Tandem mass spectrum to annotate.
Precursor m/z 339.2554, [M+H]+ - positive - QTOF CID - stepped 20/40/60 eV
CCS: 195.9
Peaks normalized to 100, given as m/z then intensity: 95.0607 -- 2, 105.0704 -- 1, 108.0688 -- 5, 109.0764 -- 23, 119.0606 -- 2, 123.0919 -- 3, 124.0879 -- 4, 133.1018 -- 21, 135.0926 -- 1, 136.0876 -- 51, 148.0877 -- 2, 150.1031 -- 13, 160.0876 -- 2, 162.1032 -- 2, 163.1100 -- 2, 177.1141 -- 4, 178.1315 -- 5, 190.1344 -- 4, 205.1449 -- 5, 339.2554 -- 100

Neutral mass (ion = [M+H]+): 339.2554 - 1.0073 = 338.2481 Da.
At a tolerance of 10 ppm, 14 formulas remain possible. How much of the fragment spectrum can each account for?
C18H31FN4O -0.2 ppm, 94%
C20H35ClN2 -2.2 ppm, 37%
C21H30N4 +3.2 ppm, 95%
C18H34N4S -6.8 ppm, 94%
Parsimony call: C21H30N4 (+3.2 ppm, RDBE 9) beats C18H34N4S, which covers the fragments equally but needs more heteroatom kinds.
Consistent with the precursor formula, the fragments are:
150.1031 C8H12N3+, loss of C13H19N
136.0876 C7H10N3+, loss of C14H21N
133.1018 C10H13+, loss of C11H18N4
109.0764 C6H9N2+, loss of C15H22N2
108.0688 C6H8N2+, loss of C15H23N2
Match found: C21H30N4 / Cc1cc(N2CCC(NCc3cc(C)c(C)cc3C)CC2)nc(C)n1
